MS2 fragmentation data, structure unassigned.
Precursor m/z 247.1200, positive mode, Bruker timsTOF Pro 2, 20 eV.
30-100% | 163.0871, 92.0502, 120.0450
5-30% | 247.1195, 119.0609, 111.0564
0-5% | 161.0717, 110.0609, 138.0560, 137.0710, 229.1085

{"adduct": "[M+H]+", "neutral_mass": "246.1117", "fragments": "163.0871 C9H11N2O+, 120.0450 C7H6NO+, 119.0609 C7H7N2+, 111.0564 C5H7N2O+, 92.0502 C6H6N+", "formula": "C12H14N4O2", "groups": "amide, pyridine", "smiles": "Cc1cccc(C(=O)NC(C)c2nc(C)no2)n1"}
